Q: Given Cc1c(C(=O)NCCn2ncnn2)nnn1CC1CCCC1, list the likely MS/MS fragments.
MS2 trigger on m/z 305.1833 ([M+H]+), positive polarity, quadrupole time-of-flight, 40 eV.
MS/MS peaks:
82.0292 11
83.0856 100
95.0605 12
110.0604 28
110.0968 22
125.0717 69
136.1125 45
150.1291 25
Collision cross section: 174.0
